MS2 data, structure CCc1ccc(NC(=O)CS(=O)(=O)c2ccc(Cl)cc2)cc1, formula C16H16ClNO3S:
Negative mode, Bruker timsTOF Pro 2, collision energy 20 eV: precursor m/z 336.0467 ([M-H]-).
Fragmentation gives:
m_z = { 125.0160, 188.9788, 214.9571, 336.0460 };
relInt = { 6, 100, 7, 18 };
ann = ["", "C7H6ClO2S-", "C8H4ClO3S-", "C16H15ClNO3S-"]
